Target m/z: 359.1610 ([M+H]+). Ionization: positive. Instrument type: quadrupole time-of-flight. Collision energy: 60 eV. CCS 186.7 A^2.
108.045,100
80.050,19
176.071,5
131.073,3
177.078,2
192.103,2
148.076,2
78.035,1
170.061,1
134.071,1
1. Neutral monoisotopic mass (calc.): 358.1529
2. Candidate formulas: C22H21F3O (-2.0 ppm), C19H22N2O5 (+2.4 ppm), C11H26N4O7S (+4.2 ppm), C14H23ClN6O3 (+4.8 ppm), C12H19FN8O4 (+6.7 ppm); 73 CHNOPSFCl formulas within 10 ppm
3. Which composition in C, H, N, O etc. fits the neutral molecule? C19H22N2O5
4. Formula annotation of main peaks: 176.071 C10H10NO2+; 108.045 C6H6NO+; 80.050 C5H6N+
5. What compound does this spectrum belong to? 2-[6,7-dimethoxy-2-(1-methyl-1H-pyrrole-2-carbonyl)-1,2,3,4-tetrahydroisoquinolin-1-yl]acetic acid
6. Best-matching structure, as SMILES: COc1cc2c(cc1OC)C(CC(=O)O)N(C(=O)c1cccn1C)CC2
